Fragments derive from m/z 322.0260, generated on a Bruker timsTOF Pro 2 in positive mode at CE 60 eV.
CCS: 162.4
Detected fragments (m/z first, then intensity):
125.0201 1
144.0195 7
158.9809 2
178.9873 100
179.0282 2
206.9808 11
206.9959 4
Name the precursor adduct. [M+H-NH3]+. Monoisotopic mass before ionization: 338.0445. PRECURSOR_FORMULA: C13H9ClF4NO2+. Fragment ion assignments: 178.9873 C7H3ClF3+. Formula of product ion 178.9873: C7H3ClF3+. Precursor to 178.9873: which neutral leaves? C6H6FNO2. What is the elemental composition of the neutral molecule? C13H11ClF4N2O2. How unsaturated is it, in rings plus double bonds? 7. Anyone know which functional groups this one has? amide, benzene ring, pyrrolidine, trifluoromethyl, aryl chloride. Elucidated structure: O=C(N)C1CC(F)CN1C(=O)c1ccc(Cl)c(C(F)(F)F)c1.
